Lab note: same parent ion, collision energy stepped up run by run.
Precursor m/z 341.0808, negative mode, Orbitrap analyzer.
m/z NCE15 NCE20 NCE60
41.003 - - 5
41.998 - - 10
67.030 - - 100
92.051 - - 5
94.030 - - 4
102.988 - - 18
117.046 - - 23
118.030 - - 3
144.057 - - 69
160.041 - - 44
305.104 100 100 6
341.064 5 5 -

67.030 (C3H3N2-) becomes the base peak at high energy, while 305.104 (C17H13N4O2-) holds that role at low energy.
- Note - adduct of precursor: [M+Cl]-
- Exercise: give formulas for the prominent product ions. 305.104 C17H13N4O2-; 160.041 C9H6NO2-; 144.057 C8H6N3-; 67.030 C3H3N2-
- Which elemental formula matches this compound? C17H14N4O2
- In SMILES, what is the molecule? c1ccc(NC(=O)c2ccc(-n3cccn3)nc2)cc1C(C)=O
